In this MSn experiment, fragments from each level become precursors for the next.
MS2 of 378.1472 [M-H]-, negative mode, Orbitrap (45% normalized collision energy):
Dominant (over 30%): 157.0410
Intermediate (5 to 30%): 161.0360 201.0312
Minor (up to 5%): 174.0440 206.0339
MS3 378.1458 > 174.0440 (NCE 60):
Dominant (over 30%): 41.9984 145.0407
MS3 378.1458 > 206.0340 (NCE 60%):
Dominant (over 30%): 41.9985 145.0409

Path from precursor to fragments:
C21H20N3O4- -(C12H14NO2)-> C9H6N2O2-
{"formula": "C21H21N3O4", "smiles": "COc1ccc(C2CCCN2C(=O)Cn2c(=O)[nH]c3ccccc3c2=O)cc1"}
